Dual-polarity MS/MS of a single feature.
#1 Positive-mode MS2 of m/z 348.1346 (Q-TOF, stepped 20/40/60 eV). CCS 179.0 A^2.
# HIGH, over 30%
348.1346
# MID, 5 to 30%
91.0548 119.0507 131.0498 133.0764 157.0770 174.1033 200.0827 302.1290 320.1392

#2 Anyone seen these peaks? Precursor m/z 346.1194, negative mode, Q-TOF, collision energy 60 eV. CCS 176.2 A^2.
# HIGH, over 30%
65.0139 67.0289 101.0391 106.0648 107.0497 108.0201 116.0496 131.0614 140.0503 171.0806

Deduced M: 347.1273 from 348.1346 as [M+H]+; 347.1267 from 346.1194 as [M-H]-.
1. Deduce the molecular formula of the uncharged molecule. C20H17N3O3
2. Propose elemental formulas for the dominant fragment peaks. from the [M-H]- precursor, 140.0503 C10H6N-; 108.0201 C4H2N3O-; 107.0497 C7H7O-; 101.0391 C8H5-; 65.0139 C3HN2-
3. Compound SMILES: Cc1ccccc1-n1nccc1NC(=O)C1Cc2ccccc2C(=O)O1
4. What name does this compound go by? N-[1-(2-methylphenyl)-1H-pyrazol-5-yl]-1-oxo-3,4-dihydro-1H-2-benzopyran-3-carboxamide
